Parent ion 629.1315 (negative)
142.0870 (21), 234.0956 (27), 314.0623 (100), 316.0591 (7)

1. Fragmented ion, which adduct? [2M-H]-
2. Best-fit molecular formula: C14H18ClNO3S
3. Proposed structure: CC1C(C(=O)O)CCCN1C(=O)CCc1cc(Cl)cs1
4. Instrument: Bruker timsTOF Pro 2
5. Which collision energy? stepped 20/40/60 eV
6. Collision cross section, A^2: 242.9
